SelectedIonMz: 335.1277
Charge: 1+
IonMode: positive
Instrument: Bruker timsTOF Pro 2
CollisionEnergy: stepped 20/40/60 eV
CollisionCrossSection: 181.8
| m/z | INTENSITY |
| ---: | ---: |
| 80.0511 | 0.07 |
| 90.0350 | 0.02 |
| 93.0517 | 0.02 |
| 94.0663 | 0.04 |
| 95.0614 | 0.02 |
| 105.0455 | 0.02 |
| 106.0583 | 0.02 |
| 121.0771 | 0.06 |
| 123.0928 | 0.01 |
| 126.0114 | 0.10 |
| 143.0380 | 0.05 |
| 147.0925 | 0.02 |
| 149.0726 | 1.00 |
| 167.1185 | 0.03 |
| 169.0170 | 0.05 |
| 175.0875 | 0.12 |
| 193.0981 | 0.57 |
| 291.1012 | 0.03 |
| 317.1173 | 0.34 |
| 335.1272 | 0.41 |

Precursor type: [M+H]+. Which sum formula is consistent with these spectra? C16H19ClN4O2. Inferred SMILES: CC1Cc2c(nn(C)c2C(=O)NCc2ncccc2Cl)C(C)O1.
